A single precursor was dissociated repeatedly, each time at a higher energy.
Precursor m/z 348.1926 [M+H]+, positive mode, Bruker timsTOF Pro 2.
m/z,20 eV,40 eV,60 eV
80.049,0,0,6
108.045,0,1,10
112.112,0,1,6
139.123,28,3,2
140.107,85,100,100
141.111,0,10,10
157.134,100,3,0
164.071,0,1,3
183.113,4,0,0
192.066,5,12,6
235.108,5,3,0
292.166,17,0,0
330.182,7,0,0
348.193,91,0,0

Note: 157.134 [C8H17N2O+] is the top peak at low CE, replaced by 140.107 [C8H14NO+] once the energy is high.
FORMULA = C18H25N3O4
SMILES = C(=O)(NCCN1CCCCCC1=O)c1cc(NC(=O)CC)ccc1O
